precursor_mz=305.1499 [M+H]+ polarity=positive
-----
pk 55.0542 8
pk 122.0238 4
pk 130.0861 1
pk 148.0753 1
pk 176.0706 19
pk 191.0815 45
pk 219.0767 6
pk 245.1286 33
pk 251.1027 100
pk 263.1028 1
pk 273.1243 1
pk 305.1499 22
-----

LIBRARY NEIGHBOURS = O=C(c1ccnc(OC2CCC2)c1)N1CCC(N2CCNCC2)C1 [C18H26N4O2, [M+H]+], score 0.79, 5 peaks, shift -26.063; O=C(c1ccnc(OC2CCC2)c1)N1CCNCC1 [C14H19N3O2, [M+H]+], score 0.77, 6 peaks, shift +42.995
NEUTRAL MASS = 304.1423
FORMULA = C16H20N2O4
PRECURSOR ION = C16H21N2O4+
FRAGMENTS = 251.1027 C12H15N2O4+, 245.1286 C14H17N2O2+, 219.0767 C11H11N2O3+, 191.0815 C10H11N2O2+, 176.0706 C10H10NO2+, 122.0238 C6H4NO2+, 55.0542 C4H7+
SMILES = C(=O)(c1ccnc(OCC2CC2)c1)N1CCCC1C(=O)OC
INSTRUMENT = Orbitrap ID-X
COLLISION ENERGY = NCE 20%
